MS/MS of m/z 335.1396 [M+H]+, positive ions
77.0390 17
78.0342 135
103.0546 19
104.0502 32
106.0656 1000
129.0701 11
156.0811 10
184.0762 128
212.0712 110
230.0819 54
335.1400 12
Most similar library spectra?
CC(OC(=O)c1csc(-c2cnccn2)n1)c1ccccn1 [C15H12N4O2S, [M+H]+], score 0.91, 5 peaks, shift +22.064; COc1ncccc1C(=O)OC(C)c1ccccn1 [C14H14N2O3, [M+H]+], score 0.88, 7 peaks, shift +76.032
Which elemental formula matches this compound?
C20H18N2O3
SMILES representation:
CC(OC(=O)c1nc(-c2ccccc2)oc1C1CC1)c1ccccn1
Instrument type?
Bruker timsTOF Pro 2
CE:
stepped 20/40/60 eV
Collision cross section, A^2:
182.4
